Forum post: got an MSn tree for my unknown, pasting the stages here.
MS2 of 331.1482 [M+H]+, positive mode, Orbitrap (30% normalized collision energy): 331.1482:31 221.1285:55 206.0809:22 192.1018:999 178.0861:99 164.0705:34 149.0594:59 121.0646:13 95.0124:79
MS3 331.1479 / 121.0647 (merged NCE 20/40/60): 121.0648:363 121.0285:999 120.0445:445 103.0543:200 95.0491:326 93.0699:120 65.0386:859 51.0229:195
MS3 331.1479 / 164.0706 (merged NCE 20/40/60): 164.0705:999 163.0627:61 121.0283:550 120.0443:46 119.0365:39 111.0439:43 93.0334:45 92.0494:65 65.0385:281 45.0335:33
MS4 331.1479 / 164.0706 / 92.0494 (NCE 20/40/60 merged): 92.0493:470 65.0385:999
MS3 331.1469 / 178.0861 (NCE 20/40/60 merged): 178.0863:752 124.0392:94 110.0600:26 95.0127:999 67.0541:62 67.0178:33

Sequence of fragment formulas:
C18H23N2O2S+, minus C10H14N2OS gives C8H9O+
C18H23N2O2S+, minus C9H13NS gives C9H10NO2+, minus C3H4O2 gives C6H6N+
C18H23N2O2S+, minus C8H11NS gives C10H12NO2+
1. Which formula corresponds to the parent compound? C18H22N2O2S
2. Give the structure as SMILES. CCOc1ccccc1C(=O)NCCN1CCc2sccc2C1
